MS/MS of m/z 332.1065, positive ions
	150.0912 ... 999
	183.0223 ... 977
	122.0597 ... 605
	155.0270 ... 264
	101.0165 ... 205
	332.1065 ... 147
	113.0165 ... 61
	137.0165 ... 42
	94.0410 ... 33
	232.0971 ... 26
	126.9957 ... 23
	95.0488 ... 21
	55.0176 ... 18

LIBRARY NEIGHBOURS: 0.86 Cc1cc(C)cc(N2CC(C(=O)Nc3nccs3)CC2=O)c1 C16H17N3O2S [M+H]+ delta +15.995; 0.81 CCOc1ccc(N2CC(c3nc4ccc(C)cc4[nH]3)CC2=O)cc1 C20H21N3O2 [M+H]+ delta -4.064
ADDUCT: [M+H]+
CANDIDATE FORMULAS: C14H11F2N7O (-0.3 ppm), C16H17N3O3S (+0.5 ppm), C13H21ClF3NOS (+2.3 ppm), C11H24Cl2N3O2P (+2.7 ppm), C21H14FNO2 (-4.9 ppm); 34 CHNOPSFCl formulas within 5 ppm
FORMULA: C16H17N3O3S
SMILES: CCOc1ccc(N2CC(C(=O)Nc3nccs3)CC2=O)cc1
NAME: 1-(4-ethoxyphenyl)-5-oxo-N-(1,3-thiazol-2-yl)pyrrolidine-3-carboxamide
INSTRUMENT: Orbitrap ID-X
COLLISION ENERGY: merged NCE 15/20/60
